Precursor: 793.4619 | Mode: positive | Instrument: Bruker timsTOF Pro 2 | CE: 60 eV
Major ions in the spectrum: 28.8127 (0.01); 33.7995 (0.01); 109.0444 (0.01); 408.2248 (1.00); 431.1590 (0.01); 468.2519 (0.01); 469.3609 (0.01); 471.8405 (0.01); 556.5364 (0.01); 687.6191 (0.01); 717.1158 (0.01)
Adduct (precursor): [2M+Na]+
Formula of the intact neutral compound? C22H31N3O3
Can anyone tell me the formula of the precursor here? C44H62N6NaO6+
